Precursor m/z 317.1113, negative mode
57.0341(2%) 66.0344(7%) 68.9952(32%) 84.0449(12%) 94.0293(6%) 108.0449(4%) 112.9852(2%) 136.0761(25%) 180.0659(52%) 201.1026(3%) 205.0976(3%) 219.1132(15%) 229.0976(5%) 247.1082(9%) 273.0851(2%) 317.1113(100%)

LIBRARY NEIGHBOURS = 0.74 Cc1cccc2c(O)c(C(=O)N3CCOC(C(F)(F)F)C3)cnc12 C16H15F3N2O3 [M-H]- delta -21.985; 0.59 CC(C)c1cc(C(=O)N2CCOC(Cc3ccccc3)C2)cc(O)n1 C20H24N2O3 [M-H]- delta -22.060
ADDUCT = [M-H]-
NEUTRAL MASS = 318.1191
FORMULA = C14H17F3N2O3
SMILES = CC(C)c1ccc(C(=O)N2CCOC(C(F)(F)F)C2)c(=O)[nH]1
INSTRUMENT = Orbitrap ID-X
COLLISION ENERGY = NCE 20/30/60 merged
